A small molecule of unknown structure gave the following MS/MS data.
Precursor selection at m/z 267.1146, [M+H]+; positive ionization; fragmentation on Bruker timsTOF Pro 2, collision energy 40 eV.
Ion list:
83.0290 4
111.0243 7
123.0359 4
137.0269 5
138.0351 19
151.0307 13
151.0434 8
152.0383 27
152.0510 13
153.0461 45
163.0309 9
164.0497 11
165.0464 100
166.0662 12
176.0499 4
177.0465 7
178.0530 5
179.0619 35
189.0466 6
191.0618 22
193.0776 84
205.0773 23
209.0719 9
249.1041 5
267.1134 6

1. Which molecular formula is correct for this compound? C13H15FN2O3
2. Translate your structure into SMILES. CC1CN(c2nc3c(F)cccc3o2)CC(CO)O1
